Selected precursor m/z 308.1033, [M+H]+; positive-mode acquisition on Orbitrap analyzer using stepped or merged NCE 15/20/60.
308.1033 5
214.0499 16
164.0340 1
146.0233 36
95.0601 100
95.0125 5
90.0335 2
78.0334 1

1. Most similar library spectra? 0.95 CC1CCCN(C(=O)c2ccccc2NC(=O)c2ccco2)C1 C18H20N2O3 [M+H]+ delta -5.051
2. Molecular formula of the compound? C17H13N3O3
3. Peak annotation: 214.0499 C12H8NO3+, 146.0233 C8H4NO2+, 95.0601 C5H7N2+, 95.0125 C5H3O2+
4. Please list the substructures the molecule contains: amide, benzene ring, pyridine, furan
5. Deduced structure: O=C(Nc1ccccc1C(=O)Nc1ccncc1)c1ccco1
